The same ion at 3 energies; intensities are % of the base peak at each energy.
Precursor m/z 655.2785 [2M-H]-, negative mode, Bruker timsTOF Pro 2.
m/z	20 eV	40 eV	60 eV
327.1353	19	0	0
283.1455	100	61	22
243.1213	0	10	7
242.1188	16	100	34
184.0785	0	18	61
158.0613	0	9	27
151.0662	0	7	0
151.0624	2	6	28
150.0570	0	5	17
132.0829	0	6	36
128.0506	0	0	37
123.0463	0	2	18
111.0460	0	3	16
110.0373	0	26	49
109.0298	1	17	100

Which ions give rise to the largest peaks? 327.1353 C18H19N2O4-, 283.1455 C17H19N2O2-, 242.1188 C15H16NO2-, 184.0785 C12H10NO-, 158.0613 C10H8NO-, 150.0570 C8H8NO2-, 132.0829 C9H10N-, 128.0506 C9H6N-. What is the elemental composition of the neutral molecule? C18H20N2O4. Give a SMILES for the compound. Cc1noc(C)c1C(C)C(=O)N1CCC(C(=O)O)c2ccccc21.
